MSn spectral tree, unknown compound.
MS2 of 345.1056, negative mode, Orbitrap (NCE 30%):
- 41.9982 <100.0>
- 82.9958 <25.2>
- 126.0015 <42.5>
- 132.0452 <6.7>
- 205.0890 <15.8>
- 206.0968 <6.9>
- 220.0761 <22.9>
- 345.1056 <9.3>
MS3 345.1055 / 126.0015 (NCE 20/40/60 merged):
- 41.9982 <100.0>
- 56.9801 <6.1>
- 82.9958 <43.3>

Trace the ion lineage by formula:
C21H17N2OS-, minus C16H13N gives C5H4NOS-
ADDUCT: [M-H]-
FORMULA: C21H18N2OS
NAME: N-[2-(1H-indol-3-yl)-2-phenylethyl]thiophene-2-carboxamide
SMILES: O=C(NCC(c1ccccc1)c1c[nH]c2ccccc12)c1cccs1
